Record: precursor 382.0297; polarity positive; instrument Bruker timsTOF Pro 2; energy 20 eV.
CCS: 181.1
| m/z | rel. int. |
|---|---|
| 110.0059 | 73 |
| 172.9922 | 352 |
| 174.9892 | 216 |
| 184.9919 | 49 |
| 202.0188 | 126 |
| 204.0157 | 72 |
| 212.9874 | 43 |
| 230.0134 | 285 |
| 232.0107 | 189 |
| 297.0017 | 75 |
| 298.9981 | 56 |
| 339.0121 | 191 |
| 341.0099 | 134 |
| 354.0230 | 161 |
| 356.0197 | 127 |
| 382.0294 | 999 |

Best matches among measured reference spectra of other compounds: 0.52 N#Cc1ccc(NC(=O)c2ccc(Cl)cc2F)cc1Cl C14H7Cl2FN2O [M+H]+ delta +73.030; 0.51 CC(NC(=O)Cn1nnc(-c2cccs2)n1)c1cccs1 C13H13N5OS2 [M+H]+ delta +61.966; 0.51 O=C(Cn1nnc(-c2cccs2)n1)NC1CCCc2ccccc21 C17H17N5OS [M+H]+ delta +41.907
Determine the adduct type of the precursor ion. [M+H]+
Deduce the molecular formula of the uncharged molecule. C15H13Cl2N5OS
Which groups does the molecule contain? amide; benzene ring; thiophene; aryl chloride
SMILES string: c1(Cl)ccc(CCNC(=O)Cn2nnc(-c3cccs3)n2)c(Cl)c1
